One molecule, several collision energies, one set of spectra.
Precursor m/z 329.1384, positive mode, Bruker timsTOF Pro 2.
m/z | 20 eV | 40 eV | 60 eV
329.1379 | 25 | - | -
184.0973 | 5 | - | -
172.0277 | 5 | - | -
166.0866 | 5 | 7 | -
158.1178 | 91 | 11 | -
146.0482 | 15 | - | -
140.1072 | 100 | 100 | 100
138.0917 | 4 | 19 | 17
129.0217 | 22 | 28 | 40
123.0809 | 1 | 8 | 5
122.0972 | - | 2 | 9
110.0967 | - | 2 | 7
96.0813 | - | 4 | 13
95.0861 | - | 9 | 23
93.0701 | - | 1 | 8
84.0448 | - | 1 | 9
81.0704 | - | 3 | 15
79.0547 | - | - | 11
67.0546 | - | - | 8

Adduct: [M+H]+
Fragments: 158.1178 C8H16NO2+, 146.0482 C5H9ClN3+, 140.1072 C8H14NO+, 138.0917 C8H12NO+, 129.0217 C5H6ClN2+, 96.0813 C6H10N+, 95.0861 C7H11+, 81.0704 C6H9+
Formula: C14H21ClN4O3
Smiles: Cn1cc(Cl)c(CNC(=O)N2CCCCC2CCC(=O)O)n1
